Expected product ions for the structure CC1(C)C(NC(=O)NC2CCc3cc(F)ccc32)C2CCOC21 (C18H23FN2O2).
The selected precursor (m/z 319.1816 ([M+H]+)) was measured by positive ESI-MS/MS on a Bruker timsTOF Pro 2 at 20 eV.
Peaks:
BEGIN PEAKS
[125.096, 43]
[135.061, 86]
[142.123, 65]
[185.129, 100]
[319.182, 38]
END PEAKS
